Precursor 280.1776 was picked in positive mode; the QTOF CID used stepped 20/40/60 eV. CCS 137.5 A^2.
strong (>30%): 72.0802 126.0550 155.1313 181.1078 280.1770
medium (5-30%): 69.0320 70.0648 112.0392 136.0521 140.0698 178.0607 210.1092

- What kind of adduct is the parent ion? [M+H]+
- Identify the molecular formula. C13H21N5O2
- Structural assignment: C1(C(=O)NC)(C(=O)Nc2ccn(CCN(C)C)n2)CC1
